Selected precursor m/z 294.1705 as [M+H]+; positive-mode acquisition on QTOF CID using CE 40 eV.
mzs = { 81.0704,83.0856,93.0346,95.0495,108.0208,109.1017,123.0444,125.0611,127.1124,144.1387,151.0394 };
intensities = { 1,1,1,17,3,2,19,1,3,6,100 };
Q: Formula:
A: C16H23NO4
Q: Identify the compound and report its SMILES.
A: COc1ccc(O)c(C(=O)NCCC2CCOC(C)C2)c1
